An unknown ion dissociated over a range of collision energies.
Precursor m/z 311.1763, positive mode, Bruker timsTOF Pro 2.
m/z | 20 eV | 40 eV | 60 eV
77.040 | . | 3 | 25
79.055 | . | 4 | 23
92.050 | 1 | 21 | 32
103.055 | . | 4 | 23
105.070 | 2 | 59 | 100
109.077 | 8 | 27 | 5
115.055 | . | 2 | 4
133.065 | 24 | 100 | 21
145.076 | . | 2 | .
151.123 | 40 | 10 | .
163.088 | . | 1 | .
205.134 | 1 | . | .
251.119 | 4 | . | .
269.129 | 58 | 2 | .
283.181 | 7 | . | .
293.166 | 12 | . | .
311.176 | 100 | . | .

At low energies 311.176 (C19H23N2O2+) dominates the spectrum; 105.070 (C8H9+) does so at high energies.
1. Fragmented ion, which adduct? [M+H]+
2. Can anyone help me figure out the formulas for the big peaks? 293.166 C19H21N2O+, 269.129 C16H17N2O2+, 151.123 C9H15N2+, 133.065 C9H9O+, 109.077 C6H9N2+, 105.070 C8H9+, 103.055 C8H7+, 92.050 C6H6N+
3. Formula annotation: C19H22N2O2
4. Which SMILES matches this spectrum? CC(C)N(Cc1ccccn1)C(=O)C1CCc2ccccc2O1
5. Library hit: N-(propan-2-yl)-N-[(pyridin-2-yl)methyl]-3,4-dihydro-2H-1-benzopyran-2-carboxamide
